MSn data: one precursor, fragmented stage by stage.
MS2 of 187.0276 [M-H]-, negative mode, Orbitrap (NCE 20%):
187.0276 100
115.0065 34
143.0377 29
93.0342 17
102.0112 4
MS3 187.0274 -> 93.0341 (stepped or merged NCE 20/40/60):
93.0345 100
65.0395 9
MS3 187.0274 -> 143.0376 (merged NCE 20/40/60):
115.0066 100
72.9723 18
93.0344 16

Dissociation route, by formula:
C7H8ClN2O2- -(CO2)-> C6H8ClN2-
Based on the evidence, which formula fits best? C7H9ClN2O2
Can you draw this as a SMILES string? C(C)(C(=O)O)n1cc(Cl)c(C)n1
